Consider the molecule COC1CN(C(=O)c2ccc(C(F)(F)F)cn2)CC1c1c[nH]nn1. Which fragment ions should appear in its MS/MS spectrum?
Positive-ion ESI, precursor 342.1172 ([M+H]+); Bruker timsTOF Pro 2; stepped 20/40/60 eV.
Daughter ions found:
80.050:193 92.050:104 107.061:140 108.069:425 126.015:141 146.022:999 164.032:72 174.017:194 229.059:104 237.064:71 256.070:82 264.075:256 282.086:130 297.085:91 342.118:555
